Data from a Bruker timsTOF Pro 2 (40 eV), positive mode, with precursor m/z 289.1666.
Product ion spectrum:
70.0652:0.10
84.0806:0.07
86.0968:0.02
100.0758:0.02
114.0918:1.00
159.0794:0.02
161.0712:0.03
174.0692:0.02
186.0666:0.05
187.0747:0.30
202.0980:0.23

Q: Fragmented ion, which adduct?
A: [M+H]+
Q: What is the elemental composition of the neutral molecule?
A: C15H20N4O2
Q: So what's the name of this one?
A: 5-methoxy-N-[2-(morpholin-4-yl)ethyl]quinazolin-4-amine
Q: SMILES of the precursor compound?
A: COc1cccc2ncnc(NCCN3CCOCC3)c12
